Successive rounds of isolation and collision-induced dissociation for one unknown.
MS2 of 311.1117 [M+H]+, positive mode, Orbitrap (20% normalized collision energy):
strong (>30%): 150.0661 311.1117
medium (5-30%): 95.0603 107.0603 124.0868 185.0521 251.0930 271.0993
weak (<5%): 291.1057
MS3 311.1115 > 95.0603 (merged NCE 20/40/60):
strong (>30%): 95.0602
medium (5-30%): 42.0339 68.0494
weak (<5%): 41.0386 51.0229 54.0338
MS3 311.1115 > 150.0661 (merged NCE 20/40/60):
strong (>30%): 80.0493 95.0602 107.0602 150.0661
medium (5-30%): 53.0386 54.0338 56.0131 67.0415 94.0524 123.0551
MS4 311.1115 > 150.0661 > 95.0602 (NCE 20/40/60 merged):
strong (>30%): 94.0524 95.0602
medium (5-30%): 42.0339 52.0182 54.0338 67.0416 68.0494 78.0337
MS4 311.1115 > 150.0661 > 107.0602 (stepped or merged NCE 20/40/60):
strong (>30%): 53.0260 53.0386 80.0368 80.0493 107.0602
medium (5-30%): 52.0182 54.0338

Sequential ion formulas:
C14H14F3N4O+ -(C9H7F3N2O)-> C5H7N2+
C14H14F3N4O+ -(C7H6F3N)-> C7H8N3O+ -(C2HNO)-> C5H7N2+
C14H14F3N4O+ -(C7H6F3N)-> C7H8N3O+ -(CHNO)-> C6H7N2+
1. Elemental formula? C14H13F3N4O
2. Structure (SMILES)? O=C(Nc1ccccc1C(F)(F)F)N1CCc2nc[nH]c2C1
3. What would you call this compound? N-[2-(TRIFLUOROMETHYL)PHENYL]-1H,4H,5H,6H,7H-IMIDAZO[4,5-C]PYRIDINE-5-CARBOXAMIDE
